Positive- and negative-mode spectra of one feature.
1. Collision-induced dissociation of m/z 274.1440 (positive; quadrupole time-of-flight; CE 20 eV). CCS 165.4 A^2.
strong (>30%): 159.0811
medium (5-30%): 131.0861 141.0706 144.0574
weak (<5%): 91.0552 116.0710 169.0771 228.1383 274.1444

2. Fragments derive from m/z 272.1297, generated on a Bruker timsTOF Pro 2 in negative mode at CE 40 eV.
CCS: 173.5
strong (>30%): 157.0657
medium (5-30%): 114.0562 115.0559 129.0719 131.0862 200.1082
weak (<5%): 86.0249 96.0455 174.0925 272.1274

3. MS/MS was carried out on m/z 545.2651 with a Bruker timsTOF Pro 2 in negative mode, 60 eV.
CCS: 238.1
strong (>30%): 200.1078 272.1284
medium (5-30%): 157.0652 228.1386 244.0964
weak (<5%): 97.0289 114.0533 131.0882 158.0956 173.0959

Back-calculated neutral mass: 273.1367 from 274.1440 as [M+H]+, 273.1370 from 272.1297 as [M-H]-, 273.1362 from 545.2651 as [2M-H]-.
Q: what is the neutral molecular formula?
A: C16H19NO3
Q: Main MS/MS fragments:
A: from the [M-H]- precursor, 200.1082 C13H14NO-; 157.0657 C11H9O-; 131.0862 C10H11-; 129.0719 C10H9-; 115.0559 C9H7-
Q: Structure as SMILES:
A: Cc1ccccc1C1CC1C(=O)NC1(C(=O)O)CCC1
Q: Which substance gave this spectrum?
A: 1-[2-(2-methylphenyl)cyclopropaneamido]cyclobutane-1-carboxylic acid
